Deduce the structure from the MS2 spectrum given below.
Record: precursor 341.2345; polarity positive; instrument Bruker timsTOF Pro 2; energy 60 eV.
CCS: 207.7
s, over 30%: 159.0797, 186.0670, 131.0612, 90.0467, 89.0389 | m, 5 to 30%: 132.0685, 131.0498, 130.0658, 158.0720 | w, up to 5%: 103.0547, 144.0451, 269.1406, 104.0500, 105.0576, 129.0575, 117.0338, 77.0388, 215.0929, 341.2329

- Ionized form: [M+H]+
- Anyone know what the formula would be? C20H28N4O
- Structure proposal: C1CN(C(=O)Cc2ccc(-n3cnnc3)cc2)CCC1CCC(C)C
